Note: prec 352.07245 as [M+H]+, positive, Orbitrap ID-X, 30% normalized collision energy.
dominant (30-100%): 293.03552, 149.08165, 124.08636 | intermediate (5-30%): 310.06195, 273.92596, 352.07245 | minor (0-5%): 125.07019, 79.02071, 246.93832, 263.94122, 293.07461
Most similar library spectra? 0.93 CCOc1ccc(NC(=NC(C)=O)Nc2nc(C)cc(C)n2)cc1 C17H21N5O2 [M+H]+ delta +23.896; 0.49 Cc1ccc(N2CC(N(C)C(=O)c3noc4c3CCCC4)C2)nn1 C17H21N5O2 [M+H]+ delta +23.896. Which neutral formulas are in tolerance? C15H15Cl2N5O (-0.5 ppm), C10H14FN5O6S (+0.8 ppm), C13H11ClFN7O2 (+1.4 ppm), C12H14N7O2PS (-4.4 ppm); 59 CHNOPSFCl formulas within 5 ppm. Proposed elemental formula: C15H15Cl2N5O. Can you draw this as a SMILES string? CC(=O)N=C(Nc1nc(C)cc(C)n1)Nc1ccc(Cl)cc1Cl.
